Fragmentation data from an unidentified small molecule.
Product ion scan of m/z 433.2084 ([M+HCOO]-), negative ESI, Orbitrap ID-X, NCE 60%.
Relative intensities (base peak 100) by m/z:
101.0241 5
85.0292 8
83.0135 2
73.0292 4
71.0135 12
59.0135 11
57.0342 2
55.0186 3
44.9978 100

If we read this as [M+HCOO]-, the neutral should be 433.2084 - 44.9982 = 388.2102 Da.
My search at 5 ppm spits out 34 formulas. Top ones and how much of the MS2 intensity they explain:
C20H36O3S2 -1.0 ppm, 100%
C19H32O8 +1.2 ppm, 100%
C20H28N4O4 -2.2 ppm, 100%
C16H24N10O2 +4.7 ppm, 100%
Tied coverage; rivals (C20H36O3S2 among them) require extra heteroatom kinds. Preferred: C19H32O8, +1.2 ppm, RDBE 4.
Key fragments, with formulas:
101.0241 C4H5O3-, loss of C16H28O7
85.0292 C4H5O2-, loss of C16H28O8
73.0292 C3H5O2-, loss of C17H28O8
71.0135 C3H3O2-, loss of C17H30O8
59.0135 C2H3O2-, loss of C18H30O8; acetate or sugar cross-ring ion
44.9978 CHO2-, loss of C19H32O8
These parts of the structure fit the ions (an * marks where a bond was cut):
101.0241 *C(O)C(O)C(*)CO
73.0292 *C(O)C(*)CO
71.0135 *C(O)C(*)CO
Ontology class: Lipids and lipid-like molecules > Prenol lipids > Terpene glycosides
The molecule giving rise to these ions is CC(=O)CCC1=C(C)C(OC2OC(CO)C(O)C(O)C2O)C(O)CC1(C)C (C19H32O8).
